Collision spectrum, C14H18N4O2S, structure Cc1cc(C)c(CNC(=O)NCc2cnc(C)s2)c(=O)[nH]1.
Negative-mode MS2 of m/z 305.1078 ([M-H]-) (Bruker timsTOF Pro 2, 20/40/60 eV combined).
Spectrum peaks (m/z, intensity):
#m/z,интенсивность,отнесение
122.062,6,C7H8NO-
134.061,13,C8H8NO-
135.069,12,
151.088,100,C8H11N2O-
